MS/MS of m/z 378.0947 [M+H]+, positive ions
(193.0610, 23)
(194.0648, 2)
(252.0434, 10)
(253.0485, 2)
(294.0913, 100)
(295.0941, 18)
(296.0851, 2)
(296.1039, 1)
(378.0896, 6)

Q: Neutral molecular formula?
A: C17H19N3O3S2
Q: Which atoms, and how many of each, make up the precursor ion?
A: C17H20N3O3S2+
Q: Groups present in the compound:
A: ester, methoxy, thioether, thiophene, pyrimidine
Q: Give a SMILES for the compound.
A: CCCSc1nc2c(c(=O)[nH]1)C(c1cccs1)C(C(=O)OC)=C(C)N2
Q: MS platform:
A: Bruker timsTOF Pro 2
Q: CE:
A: 20 eV
Q: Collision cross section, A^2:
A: 280.2
